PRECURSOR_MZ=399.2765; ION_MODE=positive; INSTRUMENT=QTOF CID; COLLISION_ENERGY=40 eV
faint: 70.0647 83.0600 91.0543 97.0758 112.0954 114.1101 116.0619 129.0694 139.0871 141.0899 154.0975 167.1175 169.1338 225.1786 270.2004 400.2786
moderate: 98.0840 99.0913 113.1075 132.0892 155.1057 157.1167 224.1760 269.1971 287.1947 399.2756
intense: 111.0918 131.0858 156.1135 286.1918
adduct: [M+H]+
candidate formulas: C18H37F3N4S (+0.3 ppm), C13H35FN10OS (-2.0 ppm), C23H34N4O2 (+2.6 ppm), C22H38O6 (+6.0 ppm); 39 CHNOPSFCl formulas within 10 ppm
formula: C23H34N4O2
fragments: 286.1918 C17H24N3O+; 156.1135 C7H14N3O+; 131.0858 C10H11+; 111.0918 C6H11N2+; 98.0840 C5H10N2+
diagnostic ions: 91.0543 = benzyl/tropylium
groups: amide; tertiary amine; benzene ring; piperidine; piperazine
smiles: O=C(CN1CCN(CC(=O)N2CCCCC2)CC1)NC1CCCc2ccccc21
